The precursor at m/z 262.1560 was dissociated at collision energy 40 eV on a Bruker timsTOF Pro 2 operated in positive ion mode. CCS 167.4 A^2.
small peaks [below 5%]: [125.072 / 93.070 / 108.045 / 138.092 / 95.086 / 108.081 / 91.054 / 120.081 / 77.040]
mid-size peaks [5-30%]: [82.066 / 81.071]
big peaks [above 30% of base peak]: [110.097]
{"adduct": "[M+H]+", "neutral_mass": "261.1477", "formula": "C14H19N3O2", "rdbe": "7", "smiles": "O=C(NCc1cncc(O)c1)C12CCCC1NCC2"}
